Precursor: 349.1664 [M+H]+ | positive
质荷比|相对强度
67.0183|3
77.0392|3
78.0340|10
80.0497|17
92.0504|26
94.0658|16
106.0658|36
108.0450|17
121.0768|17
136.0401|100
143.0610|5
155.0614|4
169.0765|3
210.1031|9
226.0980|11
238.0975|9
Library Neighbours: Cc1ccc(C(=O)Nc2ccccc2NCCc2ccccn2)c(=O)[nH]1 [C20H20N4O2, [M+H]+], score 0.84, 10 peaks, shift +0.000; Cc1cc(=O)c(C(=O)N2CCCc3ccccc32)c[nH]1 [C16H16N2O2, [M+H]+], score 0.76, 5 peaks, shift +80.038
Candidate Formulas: C20H20N4O2 (+1.4 ppm), C14H28ClF3N2S (-6.5 ppm), C12H27ClF2N4OS (+8.3 ppm); 62 CHNOPSFCl formulas within 10 ppm
Formula: C20H20N4O2
Fragments: 226.0980 C13H12N3O+, 136.0401 C7H6NO2+, 121.0768 C7H9N2+, 108.0450 C6H6NO+, 106.0658 C7H8N+, 94.0658 C6H8N+, 92.0504 C6H6N+, 80.0497 C5H6N+
Smiles: Cc1cc(=O)c(C(=O)Nc2ccccc2NCCc2ccccn2)c[nH]1
Name: 6-methyl-4-oxo-N-(2-{[2-(pyridin-2-yl)ethyl]amino}phenyl)-1,4-dihydropyridine-3-carboxamide
Instrument: Bruker timsTOF Pro 2
Collision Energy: 60 eV
Ccs: 184.3
